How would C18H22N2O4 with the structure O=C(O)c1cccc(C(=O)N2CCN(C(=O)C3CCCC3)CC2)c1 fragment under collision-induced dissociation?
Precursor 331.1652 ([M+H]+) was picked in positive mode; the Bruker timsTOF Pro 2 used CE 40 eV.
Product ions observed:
<93.034, 3> "C6H5O+"
<106.073, 2>
<121.029, 10> "C7H5O2+"
<149.024, 100> "C8H5O3+"
<192.067, 9>
<217.097, 2> "C12H13N2O2+"
<235.108, 8> "C12H15N2O3+"
<235.131, 3>
